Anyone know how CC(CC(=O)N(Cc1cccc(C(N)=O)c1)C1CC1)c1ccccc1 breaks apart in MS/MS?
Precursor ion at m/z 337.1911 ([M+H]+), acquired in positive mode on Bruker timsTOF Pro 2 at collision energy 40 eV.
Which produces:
strong (>30%): 105.070 [C8H9+] 134.060 [C8H8NO+]
medium (5-30%): 106.068 148.076
weak (<5%): 77.039 [C6H5+] 79.055 [C6H7+] 91.055 [C7H7+] 191.118 [C11H15N2O+]
CCS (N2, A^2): 179.6
